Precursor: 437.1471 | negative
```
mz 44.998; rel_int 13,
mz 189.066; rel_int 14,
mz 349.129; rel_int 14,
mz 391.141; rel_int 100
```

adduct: [M+HCOO]-
candidate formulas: C21H20N4O4 (+1.1 ppm), C18H21FN4O5 (-1.8 ppm), C11H27ClFN6O4P (-3.8 ppm), C17H28O8S (-4.1 ppm); 68 CHNOPSFCl formulas within 5 ppm
formula: C21H20N4O4
fragments: 391.141 C21H19N4O4-
smiles: COc1ccccc1NC(=O)Cc1noc(C2Cc3ccccc3N2C(C)=O)n1
instrument: Orbitrap ID-X
collision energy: NCE 15%
